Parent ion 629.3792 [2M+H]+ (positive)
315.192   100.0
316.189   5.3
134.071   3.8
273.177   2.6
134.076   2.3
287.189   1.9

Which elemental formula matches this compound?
C16H22N6O
Write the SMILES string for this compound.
C1(NC(=O)c2cccc(-n3nnnc3N)c2)CC(C)CC(C)C1
Instrument:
Bruker timsTOF Pro 2
Energy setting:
20 eV
CCS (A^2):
280.2
